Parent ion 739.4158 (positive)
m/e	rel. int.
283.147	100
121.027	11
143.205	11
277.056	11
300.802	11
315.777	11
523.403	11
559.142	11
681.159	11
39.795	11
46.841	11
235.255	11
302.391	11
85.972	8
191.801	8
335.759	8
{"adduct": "[2M+H]+", "neutral_mass": "369.2052", "formula": "C21H27N3O3", "instrument": "Bruker timsTOF Pro 2", "collision_energy": "20/40/60 eV combined", "ccs": "278.2"}
